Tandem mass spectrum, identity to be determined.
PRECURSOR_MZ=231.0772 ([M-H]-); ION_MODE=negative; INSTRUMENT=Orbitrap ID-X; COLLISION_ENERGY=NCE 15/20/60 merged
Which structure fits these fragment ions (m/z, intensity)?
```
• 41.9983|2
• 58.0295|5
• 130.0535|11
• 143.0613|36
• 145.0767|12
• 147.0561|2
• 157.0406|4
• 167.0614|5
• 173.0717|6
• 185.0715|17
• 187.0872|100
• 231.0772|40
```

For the [M-H]- case the neutral comes to 231.0772 + 1.0073 = 232.0845 Da.
With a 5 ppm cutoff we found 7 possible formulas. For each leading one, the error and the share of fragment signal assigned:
C10H14F2N2S -0.4 ppm, 12%
C12H12N2O3 -1.4 ppm, 100%
C8H16F3O2P +2.0 ppm, 58%
C6H13N6O2P +3.1 ppm, 39%
The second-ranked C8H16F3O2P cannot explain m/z 143.0613, whereas C12H12N2O3 assigns it as C9H7N2-.
Fragment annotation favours C12H12N2O3, with a -1.4 ppm error and RDBE of 8.
Proposed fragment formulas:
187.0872 C11H11N2O-, loss of carbon dioxide (CO2)
185.0715 C11H9N2O-, loss of formic acid (or H2O + CO) (CH2O2)
173.0717 C10H9N2O-, loss of C2H2O2
167.0614 C11H7N2-, loss of CH4O3
157.0406 C9H5N2O-, loss of C3H6O2
145.0767 C9H9N2-, loss of C3H2O3
143.0613 C9H7N2-, loss of C3H4O3
130.0535 C8H6N2-, loss of C4H5O3
58.0295 C2H4NO-, loss of C10H7NO2
Proposed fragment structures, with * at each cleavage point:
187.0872 *Cn1ccc2c(NC(C)=O)cccc21
185.0715 *Cn1ccc2c(NC(C)=O)cccc21
173.0717 *n1ccc2c(NC(C)=O)cccc21
157.0406 *C(=O)Nc1cccc2c1ccn2*
Confirmed: c12ccn(CC(=O)O)c1cccc2NC(C)=O (C12H12N2O3).
